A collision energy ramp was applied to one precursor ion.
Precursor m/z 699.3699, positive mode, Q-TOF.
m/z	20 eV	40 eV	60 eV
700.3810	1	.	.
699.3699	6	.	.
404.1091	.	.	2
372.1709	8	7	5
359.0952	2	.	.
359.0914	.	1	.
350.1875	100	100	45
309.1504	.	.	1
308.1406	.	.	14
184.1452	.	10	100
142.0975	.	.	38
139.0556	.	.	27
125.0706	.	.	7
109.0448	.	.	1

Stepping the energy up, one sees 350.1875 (C18H25FN3O3+) lose its lead to 184.1452 (C9H18N3O+).
adduct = [2M+H]+
formula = C18H24FN3O3
smiles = COc1ccc(F)cc1CC(=O)N1CCC2C(C1)NC(=O)N2C(C)C
